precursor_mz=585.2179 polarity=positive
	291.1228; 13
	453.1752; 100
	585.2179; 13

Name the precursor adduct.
[M+H]+
Anyone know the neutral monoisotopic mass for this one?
584.2105
Composition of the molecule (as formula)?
C27H36O14
What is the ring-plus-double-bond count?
10
What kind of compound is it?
Benzopyrans
Output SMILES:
COc1c2c(cc3oc(C)cc(=O)c13)OC(C(C)(C)OC1OC(COC3OCC(O)(CO)C3O)C(O)C(O)C1O)C2
Instrument:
Orbitrap ID-X
Collision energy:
NCE 20%
